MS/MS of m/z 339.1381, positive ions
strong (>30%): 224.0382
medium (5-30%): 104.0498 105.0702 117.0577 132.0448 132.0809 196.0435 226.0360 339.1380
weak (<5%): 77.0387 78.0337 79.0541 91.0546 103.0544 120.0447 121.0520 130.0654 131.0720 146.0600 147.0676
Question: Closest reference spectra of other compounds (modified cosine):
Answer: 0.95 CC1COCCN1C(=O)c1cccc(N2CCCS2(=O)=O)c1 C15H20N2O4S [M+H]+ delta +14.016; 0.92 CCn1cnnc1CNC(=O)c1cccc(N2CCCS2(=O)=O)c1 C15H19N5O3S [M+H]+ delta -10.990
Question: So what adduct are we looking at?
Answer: [M+H]+
Question: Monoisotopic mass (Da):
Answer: 338.1300
Question: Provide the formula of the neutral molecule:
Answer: C16H22N2O4S
Question: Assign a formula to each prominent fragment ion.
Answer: 224.0382 C10H10NO3S+, 196.0435 C9H10NO2S+, 132.0809 C9H10N+, 117.0577 C8H7N+, 104.0498 C7H6N+
Question: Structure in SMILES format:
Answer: CC1CN(C(=O)c2cccc(N3CCCS3(=O)=O)c2)C(C)CO1
Question: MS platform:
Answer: Bruker timsTOF Pro 2
Question: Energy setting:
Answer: stepped 20/40/60 eV
Question: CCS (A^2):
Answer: 175.3
